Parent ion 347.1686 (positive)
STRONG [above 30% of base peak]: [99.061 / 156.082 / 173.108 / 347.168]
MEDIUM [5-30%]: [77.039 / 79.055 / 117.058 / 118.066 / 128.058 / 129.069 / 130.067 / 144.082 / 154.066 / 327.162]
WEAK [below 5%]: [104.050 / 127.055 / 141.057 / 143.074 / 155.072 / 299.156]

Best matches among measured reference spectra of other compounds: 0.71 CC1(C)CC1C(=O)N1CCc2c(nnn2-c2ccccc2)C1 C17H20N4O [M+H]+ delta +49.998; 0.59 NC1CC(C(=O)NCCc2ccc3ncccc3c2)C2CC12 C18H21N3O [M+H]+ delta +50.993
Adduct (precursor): [M+H]+
Neutral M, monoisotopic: 346.1605
Possible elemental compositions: C18H20F2N4O (+2.3 ppm), C12H22N6O6 (+3.6 ppm), C18H28F2S2 (+3.7 ppm), C21H19FN4 (+5.6 ppm), C17H24F2O5 (+6.2 ppm); 56 CHNOPSFCl formulas within 10 ppm
What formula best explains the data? C18H20F2N4O
Interpreted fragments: 327.162 C18H20FN4O+, 156.082 C8H11FNO+, 99.061 C6H8F+
What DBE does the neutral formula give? 10
Putative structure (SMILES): O=C(C1CCCC(F)(F)C1)N1CCc2c(nnn2-c2ccccc2)C1
Instrument: Bruker timsTOF Pro 2
Collision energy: stepped 20/40/60 eV
CCS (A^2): 186.2
